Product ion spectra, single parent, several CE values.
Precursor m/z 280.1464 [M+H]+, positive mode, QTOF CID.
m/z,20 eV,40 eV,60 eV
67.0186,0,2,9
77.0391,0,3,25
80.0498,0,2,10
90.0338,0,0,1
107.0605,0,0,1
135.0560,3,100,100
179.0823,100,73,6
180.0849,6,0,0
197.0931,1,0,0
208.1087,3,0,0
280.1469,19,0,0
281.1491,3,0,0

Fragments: 179.0823 C9H11N2O2+
Formula: C14H18FN3O2
Smiles: C(=O)(c1n[nH]c2c1CC(C)OC2C)N1CCC=C(F)C1
